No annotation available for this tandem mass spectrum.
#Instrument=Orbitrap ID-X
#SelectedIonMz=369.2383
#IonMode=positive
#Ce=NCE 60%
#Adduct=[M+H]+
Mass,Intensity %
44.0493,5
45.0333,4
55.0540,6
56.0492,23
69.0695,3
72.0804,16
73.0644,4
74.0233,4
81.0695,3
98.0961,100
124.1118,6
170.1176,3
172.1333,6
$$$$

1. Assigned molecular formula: C19H32N2O5
2. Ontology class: Organic acids and derivatives > Carboxylic acids and derivatives > Amino acids, peptides, and analogues
3. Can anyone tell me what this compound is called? Perindopril
4. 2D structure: N(C(C)C(=O)N1C(C(=O)O)CC2CCCCC21)C(CCC)C(=O)OCC
